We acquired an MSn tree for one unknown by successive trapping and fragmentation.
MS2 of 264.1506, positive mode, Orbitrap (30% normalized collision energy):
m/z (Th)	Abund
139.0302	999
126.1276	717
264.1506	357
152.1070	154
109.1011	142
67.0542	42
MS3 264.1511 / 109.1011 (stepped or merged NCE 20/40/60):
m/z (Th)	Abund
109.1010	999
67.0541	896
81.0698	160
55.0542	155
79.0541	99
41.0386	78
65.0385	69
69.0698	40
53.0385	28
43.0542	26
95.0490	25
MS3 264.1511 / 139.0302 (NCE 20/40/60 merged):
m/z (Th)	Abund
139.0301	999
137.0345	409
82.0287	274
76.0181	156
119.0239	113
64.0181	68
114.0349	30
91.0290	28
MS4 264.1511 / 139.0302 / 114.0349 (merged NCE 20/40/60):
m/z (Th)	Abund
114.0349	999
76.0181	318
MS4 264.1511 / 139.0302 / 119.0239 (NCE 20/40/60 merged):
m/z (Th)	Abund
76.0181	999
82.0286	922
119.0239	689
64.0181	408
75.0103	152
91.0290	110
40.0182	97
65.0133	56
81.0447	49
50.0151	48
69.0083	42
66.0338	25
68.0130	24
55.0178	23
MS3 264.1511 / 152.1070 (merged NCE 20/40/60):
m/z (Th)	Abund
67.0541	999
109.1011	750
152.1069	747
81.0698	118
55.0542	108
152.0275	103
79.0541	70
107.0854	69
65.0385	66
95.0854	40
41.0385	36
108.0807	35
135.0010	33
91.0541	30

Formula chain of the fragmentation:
C14H19FN3O+, minus C6H6FN3O gives C8H13+
C14H19FN3O+, minus C8H15N gives C6H4FN2O+, minus FH gives C6H3N2O+
C14H19FN3O+, minus C5H5FN2 gives C9H14NO+
Adduct	[M+H]+
Formula	C14H18FN3O
Smiles	O=C(Nc1ccc(F)nc1)N1CC2CCCC(C2)C1
